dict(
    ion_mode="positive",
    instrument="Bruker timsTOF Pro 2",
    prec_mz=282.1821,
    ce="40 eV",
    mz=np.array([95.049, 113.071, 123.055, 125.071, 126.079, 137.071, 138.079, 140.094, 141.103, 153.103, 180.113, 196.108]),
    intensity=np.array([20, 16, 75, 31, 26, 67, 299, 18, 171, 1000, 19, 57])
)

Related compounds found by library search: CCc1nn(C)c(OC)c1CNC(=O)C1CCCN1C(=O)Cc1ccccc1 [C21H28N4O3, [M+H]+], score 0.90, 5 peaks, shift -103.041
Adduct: [M+H]+
Monoisotopic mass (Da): 281.1739
Which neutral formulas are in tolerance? C14H23N3O3 (+3.1 ppm), C13H28ClNO3 (-3.4 ppm), C12H25F2N3S (+3.9 ppm), C12H20FN7 (-5.7 ppm), C9H24ClN7O (+6.2 ppm); 12 CHNOPSFCl formulas within 10 ppm
Elemental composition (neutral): C14H23N3O3
Best-matching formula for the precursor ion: C14H24N3O3+
Which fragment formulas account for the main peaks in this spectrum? 153.103 C8H13N2O+, 141.103 C7H13N2O+, 138.079 C7H10N2O+, 137.071 C7H9N2O+, 123.055 C6H7N2O+
Moieties: amide; alcohol; methoxy; pyrazole
Proposed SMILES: n1c(CC)c(CNC(=O)C2(O)CCCC2)c(OC)n1C
